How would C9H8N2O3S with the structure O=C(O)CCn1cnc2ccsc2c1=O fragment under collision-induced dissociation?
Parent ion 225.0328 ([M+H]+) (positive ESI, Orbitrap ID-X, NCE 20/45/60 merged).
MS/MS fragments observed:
m/e: 70.995 73.028 98.006 110.006 126.001 135.001 135.985 153.012 225.033
rel_int: 29 49 105 64 229 31 104 1000 999
ion: - [C3H5O2+] - - - [C6H3N2S+] [C6H2NOS+] [C6H5N2OS+] [C9H9N2O3S+]
